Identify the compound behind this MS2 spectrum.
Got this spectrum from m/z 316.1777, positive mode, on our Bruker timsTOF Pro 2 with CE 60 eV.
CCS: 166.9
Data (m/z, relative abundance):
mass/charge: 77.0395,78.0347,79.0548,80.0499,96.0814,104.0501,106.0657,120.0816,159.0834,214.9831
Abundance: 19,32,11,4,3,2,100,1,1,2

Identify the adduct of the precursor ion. [M+H]+
Ion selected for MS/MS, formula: C16H22N5O2+
Name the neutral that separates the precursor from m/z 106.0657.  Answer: C9H14N4O2
Anyone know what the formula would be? C16H21N5O2
What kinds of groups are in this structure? amide; alcohol; pyridine; piperidine
Predicted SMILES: CCc1cccnc1C(=O)N1CCCC(O)(Cn2ccnn2)C1
